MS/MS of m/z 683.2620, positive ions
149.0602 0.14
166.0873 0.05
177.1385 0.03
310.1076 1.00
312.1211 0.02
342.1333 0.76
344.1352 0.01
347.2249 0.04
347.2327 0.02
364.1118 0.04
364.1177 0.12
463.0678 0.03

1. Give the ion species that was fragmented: [2M+H]+
2. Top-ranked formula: C19H19NO5
3. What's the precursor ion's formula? C38H39N2O10+
4. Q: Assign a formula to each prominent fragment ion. 342.1333 C19H20NO5+; 310.1076 C18H16NO4+; 149.0602 C9H9O2+
5. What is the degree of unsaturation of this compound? 11
6. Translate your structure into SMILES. COC(=O)c1ccc(C)c(NC(=O)Cc2ccc3c(c2)OCCO3)c1
7. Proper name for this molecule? methyl 3-[2-(2,3-dihydro-1,4-benzodioxin-6-yl)acetamido]-4-methylbenzoate
8. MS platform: Bruker timsTOF Pro 2
9. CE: 40 eV
10. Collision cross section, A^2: 260.5
